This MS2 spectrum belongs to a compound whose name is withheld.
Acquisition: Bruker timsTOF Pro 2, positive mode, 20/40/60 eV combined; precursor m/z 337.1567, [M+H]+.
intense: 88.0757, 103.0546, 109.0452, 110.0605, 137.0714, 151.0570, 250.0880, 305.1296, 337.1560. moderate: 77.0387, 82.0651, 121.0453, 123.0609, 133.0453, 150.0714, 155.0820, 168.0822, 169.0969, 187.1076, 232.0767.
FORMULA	C17H21FN2O4
SMILES	COCCN1CC(C(=O)NC2(c3ccccc3F)COC2)CC1=O
